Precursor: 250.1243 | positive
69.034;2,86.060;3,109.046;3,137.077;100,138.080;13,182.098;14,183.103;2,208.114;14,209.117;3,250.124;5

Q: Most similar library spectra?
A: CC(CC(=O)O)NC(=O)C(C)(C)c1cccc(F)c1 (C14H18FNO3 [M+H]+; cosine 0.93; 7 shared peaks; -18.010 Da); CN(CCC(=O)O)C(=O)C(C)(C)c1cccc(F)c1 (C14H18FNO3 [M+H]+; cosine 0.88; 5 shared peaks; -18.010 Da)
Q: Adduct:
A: [M+H-CH3OH]+
Q: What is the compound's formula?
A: C15H20FNO3
Q: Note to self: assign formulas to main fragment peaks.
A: 208.114 C12H15FNO+; 182.098 C10H13FNO+; 137.077 C9H10F+
Q: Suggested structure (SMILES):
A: O=C(NC(C)CC(=O)OC)C(C)(C)c1ccc(F)cc1
Q: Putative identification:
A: methyl 3-[2-(4-fluorophenyl)-2-methylpropanamido]butanoate
Q: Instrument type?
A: Bruker timsTOF Pro 2
Q: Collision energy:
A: 20 eV
Q: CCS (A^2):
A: 154.2
